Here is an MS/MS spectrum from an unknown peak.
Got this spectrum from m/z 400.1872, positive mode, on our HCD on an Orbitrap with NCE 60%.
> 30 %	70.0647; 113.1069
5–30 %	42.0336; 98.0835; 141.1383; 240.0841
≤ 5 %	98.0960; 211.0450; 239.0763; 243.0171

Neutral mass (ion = [M+H]+): 400.1872 - 1.0073 = 399.1799 Da.
Formula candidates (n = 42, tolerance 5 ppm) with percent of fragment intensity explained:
C22H29N3S2 -0.9 ppm, 99%
C16H26ClN7O3 +3.4 ppm, 98%
C15H26N7O4P +3.8 ppm, 98%
Tie-break: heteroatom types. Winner C22H29N3S2 (-0.9 ppm, RDBE 10); runner-up C16H26ClN7O3 needs more element kinds.
Major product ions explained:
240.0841 C15H14NS+, loss of C7H16N2S
239.0763 C15H13NS+, loss of C7H17N2S
211.0450 C13H9NS+, loss of C9H21N2S
141.1383 C8H17N2+, loss of C14H13NS2
113.1069 C6H13N2+, loss of C16H17NS2
98.0835 C5H10N2+, loss of C17H20NS2
70.0647 C4H8N+, loss of C18H22N2S2
42.0336 C2H4N+, loss of C20H26N2S2
Classification: Benzothiazines / Phenothiazines
These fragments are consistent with thiethylperazine, C22H29N3S2 (CCSc1ccc2c(c1)N(CCCN1CCN(C)CC1)c1ccccc1S2).
